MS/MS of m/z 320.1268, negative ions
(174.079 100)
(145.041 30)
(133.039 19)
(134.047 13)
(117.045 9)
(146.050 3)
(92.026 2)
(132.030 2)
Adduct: [M-H]-
Formula: C16H15N7O
Fragments: 174.079 C8H8N5-, 145.041 C8H5N2O-, 134.047 C5H4N5-, 117.045 C7H5N2-
Rdbe: 13
Groups: benzene ring, imidazole, pyrimidine
Smiles: [nH]1c(=O)[nH]c2cc(CNc3ncnc4c3ncn4C3CC3)ccc12
Name: 5-{[(9-cyclopropyl-9H-purin-6-yl)amino]methyl}-2,3-dihydro-1H-1,3-benzodiazol-2-one
Instrument: Bruker timsTOF Pro 2
Collision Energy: 40 eV
Ccs: 191.2
